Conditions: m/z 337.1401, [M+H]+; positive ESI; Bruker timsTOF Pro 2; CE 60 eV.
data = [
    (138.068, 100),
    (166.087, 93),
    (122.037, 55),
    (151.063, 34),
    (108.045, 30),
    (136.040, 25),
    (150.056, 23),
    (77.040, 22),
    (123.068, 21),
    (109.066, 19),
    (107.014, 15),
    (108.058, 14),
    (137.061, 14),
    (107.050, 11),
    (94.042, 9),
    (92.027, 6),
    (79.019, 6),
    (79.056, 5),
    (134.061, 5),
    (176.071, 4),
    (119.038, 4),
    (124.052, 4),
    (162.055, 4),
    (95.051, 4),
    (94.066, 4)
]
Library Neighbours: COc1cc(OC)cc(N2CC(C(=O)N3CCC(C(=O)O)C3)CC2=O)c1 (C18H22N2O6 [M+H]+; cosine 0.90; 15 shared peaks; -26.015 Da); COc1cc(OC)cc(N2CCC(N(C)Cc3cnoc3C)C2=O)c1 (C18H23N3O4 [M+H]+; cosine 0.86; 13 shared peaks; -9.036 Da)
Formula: C16H20N2O6
Diagnostic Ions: 77.040 = phenyl
Smiles: COc1cc(OC)cc(N2CC(C(=O)NCCC(=O)O)CC2=O)c1
